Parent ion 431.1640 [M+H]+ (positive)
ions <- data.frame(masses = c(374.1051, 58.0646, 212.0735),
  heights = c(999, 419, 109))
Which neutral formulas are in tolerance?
C22H23F5O3 (0.0 ppm), C28H24F2S (+0.1 ppm), C22H26N2O5S (+1.1 ppm), C13H26F4N2O9 (-1.7 ppm), C16H29Cl2F5N2O (-2.3 ppm); 97 CHNOPSFCl formulas within 5 ppm
So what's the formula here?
C22H26N2O5S
Precursor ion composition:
C22H27N2O5S+
Major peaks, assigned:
374.1051 C19H20NO5S+; 212.0735 C10H14NO2S+; 58.0646 C3H8N+
Structural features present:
ester, amide, methoxy, secondary amine, benzene ring, thiophene
Enter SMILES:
COC(=O)c1c(NC(=O)Cc2ccc3c(c2)OCO3)sc2c1CC(C)(C)NC2(C)C
MS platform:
Orbitrap ID-X
Which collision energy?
20% (normalized)
